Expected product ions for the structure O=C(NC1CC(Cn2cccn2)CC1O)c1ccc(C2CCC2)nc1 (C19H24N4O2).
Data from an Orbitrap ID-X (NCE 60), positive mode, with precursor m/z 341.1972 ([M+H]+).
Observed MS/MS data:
132.0441,1000 [C8H6NO+];79.0539,568 [C6H7+];69.0444,450 [C3H5N2+];121.0282,219 [C7H5O2+];160.0755,194 [C10H10NO+];122.0597,123 [C7H8NO+];104.0491,95 [C7H6N+];149.0709,74 [C8H9N2O+];95.0490,67 [C6H7O+];132.0807,57 [C9H10N+];77.0385,52 [C6H5+];149.0593,41
